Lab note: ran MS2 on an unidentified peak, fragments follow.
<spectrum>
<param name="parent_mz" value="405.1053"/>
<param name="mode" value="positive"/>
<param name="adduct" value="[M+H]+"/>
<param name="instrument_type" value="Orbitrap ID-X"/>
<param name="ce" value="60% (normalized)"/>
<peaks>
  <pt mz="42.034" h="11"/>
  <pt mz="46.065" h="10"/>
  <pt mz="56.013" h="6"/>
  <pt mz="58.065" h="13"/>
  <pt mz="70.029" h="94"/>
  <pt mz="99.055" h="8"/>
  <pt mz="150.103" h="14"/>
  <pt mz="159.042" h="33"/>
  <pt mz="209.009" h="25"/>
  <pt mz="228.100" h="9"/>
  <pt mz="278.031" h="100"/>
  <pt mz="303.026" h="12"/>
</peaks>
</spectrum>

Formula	C15H16ClF3N6O2
Smiles	c1nc(N2CCn3c(nn(CC(=O)N(C)C)c3=O)C2)c(Cl)cc1C(F)(F)F
